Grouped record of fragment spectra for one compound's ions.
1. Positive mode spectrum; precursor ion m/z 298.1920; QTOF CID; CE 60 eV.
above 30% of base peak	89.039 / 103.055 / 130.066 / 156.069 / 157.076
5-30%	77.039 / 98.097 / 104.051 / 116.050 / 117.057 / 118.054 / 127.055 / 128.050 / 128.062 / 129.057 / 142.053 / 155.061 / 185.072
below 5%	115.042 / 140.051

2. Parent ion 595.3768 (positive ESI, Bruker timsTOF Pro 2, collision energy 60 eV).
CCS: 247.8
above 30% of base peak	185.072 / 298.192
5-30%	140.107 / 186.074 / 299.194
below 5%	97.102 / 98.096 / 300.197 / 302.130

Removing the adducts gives 297.1847 from 298.1920 as [M+H]+; 297.1848 from 595.3768 as [2M+H]+.
Q: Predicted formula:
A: C18H23N3O
Q: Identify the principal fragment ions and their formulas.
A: from the [M+H]+ precursor, 157.076 C10H9N2+; 156.069 C10H8N2+; 130.066 C9H8N+; 103.055 C8H7+; 89.039 C7H5+
Q: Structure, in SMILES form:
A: c1(-n2cccn2)ccc(C(=O)N2CCC(C)(C)CC2)cc1C
